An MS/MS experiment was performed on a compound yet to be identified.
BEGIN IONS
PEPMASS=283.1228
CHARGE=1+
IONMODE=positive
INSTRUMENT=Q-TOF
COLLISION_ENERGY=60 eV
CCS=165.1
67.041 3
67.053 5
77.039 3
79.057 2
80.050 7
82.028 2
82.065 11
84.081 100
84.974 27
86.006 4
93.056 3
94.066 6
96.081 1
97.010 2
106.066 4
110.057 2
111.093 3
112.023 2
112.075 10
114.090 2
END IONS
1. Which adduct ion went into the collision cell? [M+H]+
2. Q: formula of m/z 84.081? C5H10N+
3. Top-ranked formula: C12H18N4O2S
4. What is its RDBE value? 6
5. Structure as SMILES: C1CC(C(=O)NCCC)CN(C(=O)c2cnns2)C1
